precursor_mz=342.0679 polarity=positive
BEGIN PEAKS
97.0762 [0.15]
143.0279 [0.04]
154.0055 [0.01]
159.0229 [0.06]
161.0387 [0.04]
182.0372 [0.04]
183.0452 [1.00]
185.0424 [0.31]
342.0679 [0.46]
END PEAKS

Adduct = [M+H]+
Formula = C14H16ClN3O3S
Smiles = Cc1nc(S(=O)(=O)N2CC(C)Oc3c(Cl)cccc32)cn1C
Instrument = Bruker timsTOF Pro 2
Collision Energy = 20 eV
Ccs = 168.8
